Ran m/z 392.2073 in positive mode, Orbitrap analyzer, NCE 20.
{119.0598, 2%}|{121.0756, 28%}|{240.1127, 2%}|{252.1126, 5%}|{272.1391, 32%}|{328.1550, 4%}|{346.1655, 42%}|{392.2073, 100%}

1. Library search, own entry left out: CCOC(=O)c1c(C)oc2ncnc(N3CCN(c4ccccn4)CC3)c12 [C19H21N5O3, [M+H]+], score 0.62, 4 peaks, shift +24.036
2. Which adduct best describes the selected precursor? [M+H]+
3. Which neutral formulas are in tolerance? C14H26F5N5O2 (-1.6 ppm), C22H25N5O2 (-2.0 ppm), C15H30FN7S2 (+3.1 ppm), C16H31Cl2N7 (-4.5 ppm), C16H29F4NO5 (+4.7 ppm); 34 CHNOPSFCl formulas within 5 ppm
4. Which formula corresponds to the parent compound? C22H25N5O2
5. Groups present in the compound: ester; benzene ring; pyridine; piperazine
6. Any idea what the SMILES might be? CCOC(=O)c1nc2cc(C)c(C)cc2nc1N1CCN(c2ccccn2)CC1
7. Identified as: ETHYL 6,7-DIMETHYL-3-[4-(PYRIDIN-2-YL)PIPERAZIN-1-YL]QUINOXALINE-2-CARBOXYLATE
